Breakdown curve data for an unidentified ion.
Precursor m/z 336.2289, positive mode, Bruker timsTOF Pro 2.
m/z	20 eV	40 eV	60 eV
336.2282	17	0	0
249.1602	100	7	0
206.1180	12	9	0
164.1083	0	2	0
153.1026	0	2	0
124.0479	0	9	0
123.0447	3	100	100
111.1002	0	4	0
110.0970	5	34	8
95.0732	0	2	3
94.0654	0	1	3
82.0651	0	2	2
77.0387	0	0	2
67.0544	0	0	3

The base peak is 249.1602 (C14H21N2O2+) when the collision energy is low and 123.0447 (C7H7O2+) when it is high.
ADDUCT: [M+H]+
FRAGMENTS: 249.1602 C14H21N2O2+; 206.1180 C12H16NO2+; 123.0447 C7H7O2+; 110.0970 C7H12N+
FORMULA: C18H29N3O3
SMILES: Cc1cc(C)c(C(=O)NCC2(N3CCOCC3)CCN(C)CC2)o1
